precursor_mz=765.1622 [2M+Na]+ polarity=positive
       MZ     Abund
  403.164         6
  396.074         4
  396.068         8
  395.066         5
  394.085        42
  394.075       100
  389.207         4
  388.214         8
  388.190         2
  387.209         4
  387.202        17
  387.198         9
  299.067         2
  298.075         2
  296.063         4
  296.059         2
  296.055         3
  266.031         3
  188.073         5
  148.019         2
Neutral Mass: 371.0861
Formula: C16H21NO5S2
Fragments: 188.073 C8H14NO2S+
Smiles: COCCN(Cc1cccs1)S(=O)(=O)c1cc(OC)ccc1OC
Instrument: Bruker timsTOF Pro 2
Collision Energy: 60 eV
Ccs: 265.0
